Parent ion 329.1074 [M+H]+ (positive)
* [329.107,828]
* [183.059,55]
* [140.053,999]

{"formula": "C16H16N4O2S", "fragments": "183.059 C8H11N2OS+; 140.053 C7H10NS+", "rdbe": "11", "smiles": "s1cc(CNC(=O)C(=O)Nc2ccc(C#N)cc2)nc1C(C)C", "instrument": "Bruker timsTOF Pro 2", "collision_energy": "20 eV", "ccs": "187.2"}
